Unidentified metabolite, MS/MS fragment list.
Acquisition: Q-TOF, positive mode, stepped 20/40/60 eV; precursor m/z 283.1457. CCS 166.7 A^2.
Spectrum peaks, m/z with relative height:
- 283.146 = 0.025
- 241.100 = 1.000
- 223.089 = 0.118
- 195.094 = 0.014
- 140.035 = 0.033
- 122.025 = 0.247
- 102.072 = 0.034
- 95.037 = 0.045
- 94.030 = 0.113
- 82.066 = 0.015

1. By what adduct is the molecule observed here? [M+H]+
2. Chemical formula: C14H19FN2O3
3. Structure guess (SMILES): CC(C)Oc1cc(C(=O)N2CC(F)CC2CO)ccn1
